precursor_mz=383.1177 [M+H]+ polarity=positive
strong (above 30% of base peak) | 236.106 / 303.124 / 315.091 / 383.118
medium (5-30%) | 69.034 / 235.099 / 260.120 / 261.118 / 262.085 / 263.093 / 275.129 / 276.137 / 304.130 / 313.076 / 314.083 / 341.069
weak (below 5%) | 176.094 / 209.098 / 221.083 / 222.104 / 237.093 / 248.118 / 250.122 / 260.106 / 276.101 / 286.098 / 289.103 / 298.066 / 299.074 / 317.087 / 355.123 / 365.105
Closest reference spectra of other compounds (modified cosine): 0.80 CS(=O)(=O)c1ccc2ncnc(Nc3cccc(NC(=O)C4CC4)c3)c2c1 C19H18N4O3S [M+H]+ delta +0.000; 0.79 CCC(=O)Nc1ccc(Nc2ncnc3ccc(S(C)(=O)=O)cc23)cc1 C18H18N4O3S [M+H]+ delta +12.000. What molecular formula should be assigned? C19H18N4O3S. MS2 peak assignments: 315.091 C15H15N4O2S+; 304.130 C18H16N4O+; 303.124 C18H15N4O+; 275.129 C17H15N4+; 263.093 C15H11N4O+. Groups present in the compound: amide; sulfone; aniline nitrogen; benzene ring; pyrimidine. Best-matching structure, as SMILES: CS(=O)(=O)c1ccc2ncnc(Nc3ccc(NC(=O)C4CC4)cc3)c2c1. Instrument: Bruker timsTOF Pro 2. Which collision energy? 40 eV. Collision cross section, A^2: 205.3.
